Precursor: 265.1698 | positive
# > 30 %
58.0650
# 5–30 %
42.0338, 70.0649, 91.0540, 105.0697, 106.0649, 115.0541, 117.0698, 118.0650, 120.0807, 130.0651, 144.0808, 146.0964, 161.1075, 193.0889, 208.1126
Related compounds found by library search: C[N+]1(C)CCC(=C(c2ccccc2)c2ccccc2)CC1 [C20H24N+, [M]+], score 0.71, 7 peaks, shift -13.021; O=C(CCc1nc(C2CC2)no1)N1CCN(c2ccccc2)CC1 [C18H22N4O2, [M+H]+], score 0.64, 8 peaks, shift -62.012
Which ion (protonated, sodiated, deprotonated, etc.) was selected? [M+H]+
Candidate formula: C18H20N2
Major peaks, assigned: 208.1126 C15H14N+; 91.0540 C7H7+; 58.0650 C3H8N+
To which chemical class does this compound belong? Dibenzazepines
Assigned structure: CN1CCN2c3ccccc3Cc3ccccc3C2C1
State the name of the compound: mianserin
Instrument: Orbitrap ID-X
Which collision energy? NCE 60%
